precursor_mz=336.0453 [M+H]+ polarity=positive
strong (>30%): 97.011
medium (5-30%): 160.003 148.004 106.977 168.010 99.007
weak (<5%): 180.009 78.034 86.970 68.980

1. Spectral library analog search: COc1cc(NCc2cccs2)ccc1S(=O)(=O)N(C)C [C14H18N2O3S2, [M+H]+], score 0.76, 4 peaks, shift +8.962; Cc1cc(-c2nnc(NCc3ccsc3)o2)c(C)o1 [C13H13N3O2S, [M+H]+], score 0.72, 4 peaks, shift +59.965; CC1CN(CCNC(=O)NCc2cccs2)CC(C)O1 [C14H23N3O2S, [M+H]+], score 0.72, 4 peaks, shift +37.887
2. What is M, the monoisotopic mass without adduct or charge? 335.0374
3. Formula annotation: C12H12F3N3OS2
4. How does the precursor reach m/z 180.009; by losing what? C6H8N2OS
5. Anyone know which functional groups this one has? urea, thiophene, thiazole, trifluoromethyl
6. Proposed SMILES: FC(F)(F)c1csc(CCNC(=O)NCc2cccs2)n1
7. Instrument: Bruker timsTOF Pro 2
8. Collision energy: 60 eV
9. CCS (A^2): 167.9
